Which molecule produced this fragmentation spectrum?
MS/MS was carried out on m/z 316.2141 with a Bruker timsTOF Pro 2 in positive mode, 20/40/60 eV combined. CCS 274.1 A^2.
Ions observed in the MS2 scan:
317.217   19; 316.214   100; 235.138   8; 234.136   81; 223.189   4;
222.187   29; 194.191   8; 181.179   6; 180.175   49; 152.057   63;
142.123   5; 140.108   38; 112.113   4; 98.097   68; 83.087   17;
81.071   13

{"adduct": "[M+H]+", "formula": "C17H25N5O", "smiles": "C1CCCCC1N(C(=O)Cn1cnc(C#N)n1)C1CCCCC1", "name": "2-(3-cyano-1H-1,2,4-triazol-1-yl)-N,N-dicyclohexylacetamide"}
